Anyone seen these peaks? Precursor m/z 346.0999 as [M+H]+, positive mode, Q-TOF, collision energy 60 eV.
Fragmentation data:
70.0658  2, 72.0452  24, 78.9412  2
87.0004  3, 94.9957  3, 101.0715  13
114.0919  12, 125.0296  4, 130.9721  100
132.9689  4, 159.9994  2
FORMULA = C14H20ClN3O3S
GROUPS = amide; tertiary amine; morpholine; thiophene; aryl chloride
SMILES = O=C(CNC(=O)Cc1ccc(Cl)s1)NCCN1CCOCC1
NAME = 2-[2-(5-chlorothiophen-2-yl)acetamido]-N-[2-(morpholin-4-yl)ethyl]acetamide
